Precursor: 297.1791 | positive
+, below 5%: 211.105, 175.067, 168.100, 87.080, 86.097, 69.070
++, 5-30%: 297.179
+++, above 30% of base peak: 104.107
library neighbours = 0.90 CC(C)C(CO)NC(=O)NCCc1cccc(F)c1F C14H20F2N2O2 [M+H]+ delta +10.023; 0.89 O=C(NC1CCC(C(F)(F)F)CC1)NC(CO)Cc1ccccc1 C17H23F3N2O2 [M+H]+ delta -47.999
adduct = [M+H]+
formula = C13H23F3N2O2
fragments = 104.107 C5H14NO+; 69.070 C5H9+
smiles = CC(C)C(CO)NC(=O)NC(C1CCCC1)C(F)(F)F
instrument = Bruker timsTOF Pro 2
collision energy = 20 eV
ccs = 165.8
